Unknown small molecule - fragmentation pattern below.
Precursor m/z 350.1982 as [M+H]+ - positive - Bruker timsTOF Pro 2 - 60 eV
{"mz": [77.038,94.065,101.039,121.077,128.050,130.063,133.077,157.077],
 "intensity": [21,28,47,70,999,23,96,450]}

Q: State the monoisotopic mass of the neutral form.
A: 349.1903
Q: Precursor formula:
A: C20H24N5O+
Q: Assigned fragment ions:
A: 157.077 C10H9N2+, 133.077 C8H9N2+, 128.050 C9H6N+
Q: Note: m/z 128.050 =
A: C9H6N+
Q: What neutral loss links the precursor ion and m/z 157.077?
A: C10H15N3O
Q: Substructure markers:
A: 77.038 = phenyl
Q: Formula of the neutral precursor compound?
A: C20H23N5O
Q: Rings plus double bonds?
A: 12
Q: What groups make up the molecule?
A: lactam, aniline nitrogen, benzene ring, pyridine, pyrazole
Q: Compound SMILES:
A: CN1C(=O)CCC(CNc2ccc3ccccc3n2)C1c1cnn(C)c1
